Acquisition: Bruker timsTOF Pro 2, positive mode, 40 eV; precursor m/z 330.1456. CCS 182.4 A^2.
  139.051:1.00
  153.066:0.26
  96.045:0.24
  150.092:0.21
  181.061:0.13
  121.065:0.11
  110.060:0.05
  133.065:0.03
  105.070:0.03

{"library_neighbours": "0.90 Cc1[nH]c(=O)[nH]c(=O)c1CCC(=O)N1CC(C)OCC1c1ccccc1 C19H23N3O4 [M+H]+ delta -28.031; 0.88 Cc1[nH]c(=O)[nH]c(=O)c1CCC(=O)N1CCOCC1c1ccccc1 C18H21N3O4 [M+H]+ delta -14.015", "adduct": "[M+H]+", "candidate_formulas": "C17H19N3O4 (+2.3 ppm), C9H23N5O6S (+4.3 ppm), C8H18F3N9S (+7.7 ppm), C11H24ClN3O6 (+9.0 ppm); 47 CHNOPSFCl formulas within 10 ppm", "formula": "C17H19N3O4", "rdbe": "10", "smiles": "Cc1[nH]c(=O)[nH]c(=O)c1CCC(=O)N1CCc2ccc(O)cc2C1"}
